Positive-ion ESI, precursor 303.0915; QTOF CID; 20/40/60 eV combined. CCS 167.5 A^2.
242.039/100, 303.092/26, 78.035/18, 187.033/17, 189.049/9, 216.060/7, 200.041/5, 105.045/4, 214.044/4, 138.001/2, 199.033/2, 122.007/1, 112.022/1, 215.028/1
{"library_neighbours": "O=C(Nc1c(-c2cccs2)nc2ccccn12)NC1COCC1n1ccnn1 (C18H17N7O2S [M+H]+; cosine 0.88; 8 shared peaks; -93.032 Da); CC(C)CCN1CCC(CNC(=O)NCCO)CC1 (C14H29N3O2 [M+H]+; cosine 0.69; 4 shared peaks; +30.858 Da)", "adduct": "[M+H]+", "formula": "C14H14N4O2S", "name": "3-(2-hydroxyethyl)-1-[2-(thiophen-2-yl)imidazo[1,2-a]pyridin-3-yl]urea", "smiles": "O=C(NCCO)Nc1c(-c2cccs2)nc2ccccn12"}
